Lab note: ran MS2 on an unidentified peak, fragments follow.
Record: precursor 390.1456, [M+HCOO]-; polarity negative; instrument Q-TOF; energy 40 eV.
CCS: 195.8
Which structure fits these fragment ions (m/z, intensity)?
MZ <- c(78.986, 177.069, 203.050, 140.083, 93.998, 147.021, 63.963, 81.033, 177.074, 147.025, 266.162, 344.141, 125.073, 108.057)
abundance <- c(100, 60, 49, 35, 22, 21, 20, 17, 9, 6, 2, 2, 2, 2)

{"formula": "C13H23N5O4S", "smiles": "COCCn1cc(NC(=O)NC2CCN(S(C)(=O)=O)CC2)cn1"}
